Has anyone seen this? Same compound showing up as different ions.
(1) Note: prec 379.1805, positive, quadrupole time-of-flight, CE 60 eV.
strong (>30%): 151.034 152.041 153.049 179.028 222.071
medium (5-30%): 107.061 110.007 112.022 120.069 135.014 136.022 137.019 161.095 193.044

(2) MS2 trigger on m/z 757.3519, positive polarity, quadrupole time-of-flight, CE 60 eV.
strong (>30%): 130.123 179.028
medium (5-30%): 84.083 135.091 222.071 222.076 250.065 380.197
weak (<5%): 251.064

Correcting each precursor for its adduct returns 378.1732 from 379.1805 as [M+H]+, 378.1723 from 757.3519 as [2M+H]+.
1. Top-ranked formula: C18H26N4O3S
2. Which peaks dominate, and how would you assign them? from the [M+H]+ precursor, 222.071 C10H12N3OS+; 179.028 C8H7N2OS+; 153.049 C7H9N2S+; 152.041 C7H8N2S+; 151.034 C7H7N2S+
3. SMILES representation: CCOC1CCN(C(=O)C(C)NC(=O)c2cc3c(C)nn(C)c3s2)CC1
